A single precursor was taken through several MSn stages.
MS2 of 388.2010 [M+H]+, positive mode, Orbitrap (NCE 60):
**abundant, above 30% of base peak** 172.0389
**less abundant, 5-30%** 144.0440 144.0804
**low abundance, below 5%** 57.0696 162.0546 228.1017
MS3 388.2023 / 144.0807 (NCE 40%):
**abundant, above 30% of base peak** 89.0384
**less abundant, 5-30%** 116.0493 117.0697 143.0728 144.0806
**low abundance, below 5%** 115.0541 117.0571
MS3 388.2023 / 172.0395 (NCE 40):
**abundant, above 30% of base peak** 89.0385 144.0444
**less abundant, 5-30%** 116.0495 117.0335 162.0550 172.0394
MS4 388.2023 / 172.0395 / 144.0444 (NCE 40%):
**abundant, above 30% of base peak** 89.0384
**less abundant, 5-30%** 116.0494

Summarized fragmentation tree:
C24H26N3O2+, minus C14H16N2O2 gives C10H10N+
C24H26N3O2+, minus C14H20N2 gives C10H6NO2+, minus CO gives C9H6NO+
1. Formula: C24H25N3O2
2. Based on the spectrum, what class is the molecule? Organoheterocyclic compounds > Isoquinolines and derivatives > Isoquinolones and derivatives
3. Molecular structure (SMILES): CC(C)Cn1cc(C(=O)NCCc2c[nH]c3ccccc23)c2ccccc2c1=O
